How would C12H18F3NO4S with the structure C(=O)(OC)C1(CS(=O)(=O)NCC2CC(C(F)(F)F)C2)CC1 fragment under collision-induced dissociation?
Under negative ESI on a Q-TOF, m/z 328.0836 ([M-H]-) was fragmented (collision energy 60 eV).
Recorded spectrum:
mz: 63.9631; 64.9711; 84.0450; 92.0506; 108.0263; 110.0412; 124.0776; 145.0519
Height: 100; 29; 18; 20; 42; 15; 23; 16
ann: O2S-; HO2S-; -; -; -; C6H5FN-; -; -
